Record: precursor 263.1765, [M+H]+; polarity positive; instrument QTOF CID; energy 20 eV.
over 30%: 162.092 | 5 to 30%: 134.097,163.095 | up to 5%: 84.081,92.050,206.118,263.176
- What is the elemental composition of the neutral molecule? C15H22N2O2
- Best-matching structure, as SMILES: CC(C)Nc1cccc(C(=O)N(CCO)C2CC2)c1
- Which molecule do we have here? N-cyclopropyl-N-(2-hydroxyethyl)-3-[(propan-2-yl)amino]benzamide
